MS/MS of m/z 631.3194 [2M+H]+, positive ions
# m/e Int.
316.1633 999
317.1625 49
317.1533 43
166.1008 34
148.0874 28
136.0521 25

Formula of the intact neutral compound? C15H20F3N3O
What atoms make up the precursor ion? C30H41F6N6O2+
Product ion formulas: 316.1633 C15H21F3N3O+
Report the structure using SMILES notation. C1CCC(NC(=O)c2ccc(N(C)C)nc2)C(C(F)(F)F)C1
Record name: 6-(dimethylamino)-N-[2-(trifluoromethyl)cyclohexyl]pyridine-3-carboxamide
Instrument: Bruker timsTOF Pro 2
Energy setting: 60 eV
CCS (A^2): 245.2
